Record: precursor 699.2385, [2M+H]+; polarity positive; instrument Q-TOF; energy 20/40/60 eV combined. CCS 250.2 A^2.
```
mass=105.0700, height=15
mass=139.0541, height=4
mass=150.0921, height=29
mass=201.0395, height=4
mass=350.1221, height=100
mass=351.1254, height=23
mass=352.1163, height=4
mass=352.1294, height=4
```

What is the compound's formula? C18H20FNO3S. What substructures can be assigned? amide, sulfone, benzene ring, aryl fluoride. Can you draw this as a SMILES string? c1(CC(=O)NC(C)c2ccc(S(C)(=O)=O)c(F)c2)cccc(C)c1.
